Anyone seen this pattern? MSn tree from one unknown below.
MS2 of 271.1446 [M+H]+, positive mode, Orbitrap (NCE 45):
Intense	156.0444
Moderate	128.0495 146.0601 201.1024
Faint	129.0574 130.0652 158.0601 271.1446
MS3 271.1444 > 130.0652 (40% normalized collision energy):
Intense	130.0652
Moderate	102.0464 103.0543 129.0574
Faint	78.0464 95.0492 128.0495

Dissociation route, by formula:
C16H19N2O2+ -(C7H11NO2)-> C9H8N+
Q: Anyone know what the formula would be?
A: C16H18N2O2
Q: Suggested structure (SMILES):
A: C1(N(CC)C(=O)c2ccc3cccnc3c2)CCOC1
